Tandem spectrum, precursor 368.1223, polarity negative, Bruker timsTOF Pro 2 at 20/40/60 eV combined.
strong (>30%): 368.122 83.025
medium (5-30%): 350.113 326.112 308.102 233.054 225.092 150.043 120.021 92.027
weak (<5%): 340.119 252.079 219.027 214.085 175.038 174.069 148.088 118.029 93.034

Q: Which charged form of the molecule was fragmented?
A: [M-H]-
Q: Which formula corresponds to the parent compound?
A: C17H18F3N3O3
Q: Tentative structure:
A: n1c(C2(NC(=O)c3ccc(OCC(F)(F)F)cc3)CCCC2)noc1C
Q: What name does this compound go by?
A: N-[1-(5-methyl-1,2,4-oxadiazol-3-yl)cyclopentyl]-4-(2,2,2-trifluoroethoxy)benzamide
